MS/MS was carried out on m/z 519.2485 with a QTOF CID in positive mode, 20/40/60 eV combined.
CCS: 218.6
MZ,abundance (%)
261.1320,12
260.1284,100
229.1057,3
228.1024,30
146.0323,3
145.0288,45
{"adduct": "[2M+H]+", "neutral_mass": "259.1208", "formula": "C15H17NO3", "precursor_ion": "C30H35N2O6+", "fragments": "260.1284 C15H18NO3+, 228.1024 C14H14NO2+, 145.0288 C9H5O2+", "smiles": "COC1CCCN(C(=O)c2cc3ccccc3o2)C1"}
